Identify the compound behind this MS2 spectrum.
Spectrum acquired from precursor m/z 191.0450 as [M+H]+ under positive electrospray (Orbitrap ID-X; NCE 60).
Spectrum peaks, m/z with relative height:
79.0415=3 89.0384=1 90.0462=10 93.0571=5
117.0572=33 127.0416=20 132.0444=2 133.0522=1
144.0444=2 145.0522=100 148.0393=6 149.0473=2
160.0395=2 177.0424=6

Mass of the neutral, [M+H]+ basis: 191.0450 - 1.0073 = 190.0377 Da
Tolerance 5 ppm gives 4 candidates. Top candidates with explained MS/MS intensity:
C7H8F2N2S +0.5 ppm, 10%
C9H6N2O3 -0.6 ppm, 100%
C6H10ClF3O +2.6 ppm, 0%
m/z 145.0522 fits C9H7NO+ from C9H6N2O3 but has no sub-formula in C7H8F2N2S.
Chosen: C9H6N2O3. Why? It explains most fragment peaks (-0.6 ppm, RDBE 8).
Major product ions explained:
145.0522 C9H7NO+, loss of a nitro radical (NO2)
127.0416 C9H5N+, loss of H2NO3
117.0572 C8H7N+, loss of CNO3
Answer: Nitroxoline; C9H6N2O3; O=[N+]([O-])c1ccc(O)c2ncccc12
